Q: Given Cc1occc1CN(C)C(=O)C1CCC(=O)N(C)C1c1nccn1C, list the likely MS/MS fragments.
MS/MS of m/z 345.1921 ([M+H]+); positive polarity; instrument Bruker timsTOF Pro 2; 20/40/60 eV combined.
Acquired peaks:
83.061 / 5.3 "C4H7N2+"
95.050 / 100.0 "C6H7O+"
96.069 / 4.6 "C5H8N2+"
121.077 / 8.8 "C7H9N2+"
124.088 / 13.2 "C6H10N3+"
133.077 / 20.8 "C8H9N2+"
135.092 / 12.2 "C8H11N2+"
138.056 / 5.7 "C7H8NO2+"
161.072 / 16.9 "C9H9N2O+"
163.087 / 18.3 "C9H11N2O+"
189.066 / 25.2 "C10H9N2O2+"
192.114 / 7.2 "C10H14N3O+"
194.129 / 15.4 "C10H16N3O+"
220.108 / 89.9 "C11H14N3O2+"
222.124 / 7.8 "C11H16N3O2+"
251.151 / 85.3 "C12H19N4O2+"
288.171 / 4.6 "C16H22N3O2+"
302.151 / 8.4 "C16H20N3O3+"
314.150 / 12.7 "C17H20N3O3+"
345.192 / 85.8 "C18H25N4O3+"
Collision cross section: 176.3
